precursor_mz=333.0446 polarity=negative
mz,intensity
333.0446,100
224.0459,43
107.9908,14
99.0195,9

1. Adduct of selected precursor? [M-H]-
2. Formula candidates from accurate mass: C17H10N4O2S (-1.7 ppm), C15H4F2N8 (-2.5 ppm), C10H12F5N2O3P (+3.9 ppm); 49 CHNOPSFCl formulas within 5 ppm
3. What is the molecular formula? C17H10N4O2S
4. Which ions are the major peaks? 224.0459 C12H6N3O2-, 107.9908 C5H2NS-
5. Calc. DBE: 15
6. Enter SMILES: N#Cc1ccsc1C(=O)Nc1ccc2nc(-c3ccco3)[nH]c2c1
7. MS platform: Orbitrap ID-X
8. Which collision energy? NCE 20
